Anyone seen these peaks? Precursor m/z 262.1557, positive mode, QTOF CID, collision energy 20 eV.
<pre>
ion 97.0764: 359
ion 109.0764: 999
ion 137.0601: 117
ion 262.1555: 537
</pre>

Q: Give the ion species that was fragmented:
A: [M+H]+
Q: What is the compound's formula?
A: C14H19N3O2
Q: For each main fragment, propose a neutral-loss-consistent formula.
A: 137.0601 C8H9O2+, 109.0764 C6H9N2+, 97.0764 C5H9N2+
Q: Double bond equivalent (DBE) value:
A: 7
Q: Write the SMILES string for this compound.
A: Cc1c(CNC(=O)c2occc2C(C)C)cnn1C
